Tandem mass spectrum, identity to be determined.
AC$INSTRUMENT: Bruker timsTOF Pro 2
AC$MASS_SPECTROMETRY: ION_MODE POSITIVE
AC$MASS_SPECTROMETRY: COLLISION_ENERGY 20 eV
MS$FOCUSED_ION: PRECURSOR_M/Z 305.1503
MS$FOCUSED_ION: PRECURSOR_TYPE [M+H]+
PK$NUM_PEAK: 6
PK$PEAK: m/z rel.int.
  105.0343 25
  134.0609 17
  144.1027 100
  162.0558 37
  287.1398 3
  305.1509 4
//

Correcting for [M+H]+, the parent compound comes out at 305.1503 - 1.0073 = 304.1430 Da.
The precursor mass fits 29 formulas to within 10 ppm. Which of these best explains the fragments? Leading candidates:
C9H20N8O2S +0.1 ppm, 80%
C16H20N2O4 +2.4 ppm, 100%
C10H21N6O3P +5.7 ppm, 80%
C9H17FN8O3 +7.4 ppm, 80%
C11H18F2N6O2 -9.6 ppm, 78%
Of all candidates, C16H20N2O4 explains the product ions best (+2.4 ppm, RDBE 8).
With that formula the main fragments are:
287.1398 C16H19N2O3+, loss of water (H2O)
162.0558 C9H8NO2+, loss of C7H13NO2
144.1027 C7H14NO2+, loss of C9H7NO2
134.0609 C8H8NO+, loss of C8H13NO3
105.0343 C7H5O+, loss of C9H16N2O3; benzoyl
Explained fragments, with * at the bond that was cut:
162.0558 *C(=O)CNC(=O)c1ccccc1
144.1027 *N1CCOC2COCCC21
134.0609 *CNC(=O)c1ccccc1
105.0343 *C(=O)c1ccccc1
Pretty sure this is O=C(NCC(=O)N1CCOC2COCCC21)c1ccccc1 - formula checks out as C16H20N2O4.
